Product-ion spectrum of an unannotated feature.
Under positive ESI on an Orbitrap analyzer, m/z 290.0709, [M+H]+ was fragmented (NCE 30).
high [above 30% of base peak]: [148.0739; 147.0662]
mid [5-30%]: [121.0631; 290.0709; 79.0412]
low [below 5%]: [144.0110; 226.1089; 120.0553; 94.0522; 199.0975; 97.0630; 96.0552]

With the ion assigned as [M+H]+, the free molecule has mass 290.0709 - 1.0073 = 289.0636.
22 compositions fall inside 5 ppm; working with C12H11N5O2S (+1.0 ppm; RDBE 10).
Assign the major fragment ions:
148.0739 C7H8N4+, loss of C5H4NO2S
147.0662 C7H7N4+, loss of C5H5NO2S
79.0412 C5H5N+, loss of C7H7N4O2S
The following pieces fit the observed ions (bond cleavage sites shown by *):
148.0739 *Nc1cnc2c(C)cnn2c1
147.0662 *Nc1cnc2c(C)cnn2c1
79.0412 *c1cccnc1
The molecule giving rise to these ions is Cc1cnn2cc(NS(=O)(=O)c3cccnc3)cnc12 (C12H11N5O2S).
